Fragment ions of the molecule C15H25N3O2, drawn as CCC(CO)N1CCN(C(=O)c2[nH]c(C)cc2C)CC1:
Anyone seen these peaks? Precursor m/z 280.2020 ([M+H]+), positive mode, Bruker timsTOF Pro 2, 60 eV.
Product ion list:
	65.039	8 C5H5+
	67.054	19 C5H7+
	70.065	9 C4H8N+
	77.038	20 C6H5+
	78.034	5 C5H4N+
	85.076	11 C4H9N2+
	87.092	87 C4H11N2+
	93.057	15 C6H7N+
	94.065	65 C6H8N+
	116.106	4 C6H14NO+
	122.060	100 C7H8NO+
	159.149	11 C8H19N2O+
Collision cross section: 170.8
